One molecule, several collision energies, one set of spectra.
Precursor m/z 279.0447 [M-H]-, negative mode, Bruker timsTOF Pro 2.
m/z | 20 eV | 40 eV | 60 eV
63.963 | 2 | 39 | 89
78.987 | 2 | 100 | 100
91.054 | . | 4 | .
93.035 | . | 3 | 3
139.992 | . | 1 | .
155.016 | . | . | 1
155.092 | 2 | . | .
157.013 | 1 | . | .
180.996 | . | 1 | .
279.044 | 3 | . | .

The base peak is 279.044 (C12H11N2O4S-) when the collision energy is low and 78.987 (CH3O2S-) when it is high.
{"fragments": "78.987 CH3O2S-; 63.963 O2S-", "formula": "C12H12N2O4S", "smiles": "Cc1cc(NC(=O)CS(=O)(=O)c2ccccc2)on1"}
